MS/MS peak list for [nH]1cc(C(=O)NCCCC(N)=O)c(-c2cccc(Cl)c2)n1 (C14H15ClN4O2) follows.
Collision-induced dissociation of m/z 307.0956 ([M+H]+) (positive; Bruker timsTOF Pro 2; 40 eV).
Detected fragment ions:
86.061 ... 18 C4H8NO+, 149.015 ... 2,
150.011 ... 5, 178.006 ... 18,
205.017 ... 100 C10H6ClN2O+
